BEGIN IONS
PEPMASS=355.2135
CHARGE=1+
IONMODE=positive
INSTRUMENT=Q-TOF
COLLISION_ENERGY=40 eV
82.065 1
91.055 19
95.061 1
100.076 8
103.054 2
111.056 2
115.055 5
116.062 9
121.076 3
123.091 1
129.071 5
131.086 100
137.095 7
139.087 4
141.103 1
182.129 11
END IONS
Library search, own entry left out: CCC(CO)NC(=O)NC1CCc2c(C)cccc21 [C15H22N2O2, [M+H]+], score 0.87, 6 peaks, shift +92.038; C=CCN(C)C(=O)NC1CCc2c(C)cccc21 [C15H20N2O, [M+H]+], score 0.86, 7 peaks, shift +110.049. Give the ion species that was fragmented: [M+H]+. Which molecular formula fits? C20H26N4O2. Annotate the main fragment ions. 182.129 C9H16N3O+, 131.086 C10H11+, 116.062 C9H8+, 100.076 C5H10NO+, 91.055 C7H7+. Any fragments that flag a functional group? 100.076 = methylene-morpholinium; 91.055 = benzyl/tropylium. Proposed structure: Cn1cc(C2(C)CN(C(=O)NCc3ccc(C4CC4)cc3)CCO2)cn1. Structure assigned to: N-[(4-cyclopropylphenyl)methyl]-2-methyl-2-(1-methyl-1H-pyrazol-4-yl)morpholine-4-carboxamide.
